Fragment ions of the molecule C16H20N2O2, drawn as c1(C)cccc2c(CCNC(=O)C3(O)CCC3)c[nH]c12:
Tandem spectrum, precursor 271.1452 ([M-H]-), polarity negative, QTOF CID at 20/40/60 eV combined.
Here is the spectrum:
small peaks: 243.1520 [C15H19N2O-] / 130.0660 [C9H8N-] | mid-size peaks: 86.0247 [C3H4NO2-] | big peaks: 271.1452 [C16H19N2O2-] / 243.1142 [C14H15N2O2-] / 215.1192 [C13H15N2O-] / 173.1085 [C11H13N2-] / 114.0557 [C5H8NO2-] / 110.0610 [C6H8NO-] / 97.0294 [C5H5O2-]
Collision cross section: 174.9
